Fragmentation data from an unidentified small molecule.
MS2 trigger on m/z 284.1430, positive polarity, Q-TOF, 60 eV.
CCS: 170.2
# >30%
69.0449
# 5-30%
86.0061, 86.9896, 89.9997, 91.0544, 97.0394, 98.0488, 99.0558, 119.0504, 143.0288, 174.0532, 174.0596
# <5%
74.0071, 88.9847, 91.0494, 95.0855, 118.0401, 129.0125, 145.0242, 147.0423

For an [M+H]+ ion, the uncharged species has mass 284.1430 - 1.0073 = 283.1357 Da.
Exam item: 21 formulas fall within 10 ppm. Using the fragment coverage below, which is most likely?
C13H21N3O2S +1.0 ppm, 88%
C8H22ClN7S +4.0 ppm, 80%
C13H18FN3O3 +8.8 ppm, 73%
A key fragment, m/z 98.0488, matches C4H6N2O+ derived from C13H21N3O2S and has no counterpart in C8H22ClN7S.
Best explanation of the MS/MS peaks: C13H21N3O2S (+1.0 ppm, RDBE 5).
Peak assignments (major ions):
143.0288 C5H7N2OS+, loss of C8H15NO
99.0558 C4H7N2O+, loss of C9H15NOS
97.0394 C4H5N2O+, loss of C9H17NOS
89.9997 C2H4NOS+, loss of C11H18N2O
86.9896 C3H3OS+, loss of C10H19N3O
86.0061 C3H4NS+, loss of C10H18N2O2
69.0449 C3H5N2+, loss of C10H17NO2S
Substructures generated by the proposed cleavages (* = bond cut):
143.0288 *CSCc1nc(C)no1
99.0558 *Cc1nc(C)no1
97.0394 *Cc1nc(C)no1
89.9997 *NC(=O)CS*
Formula C13H21N3O2S - structure N(C(=O)CSCc1nc(C)no1)C1CCC(C)CC1.
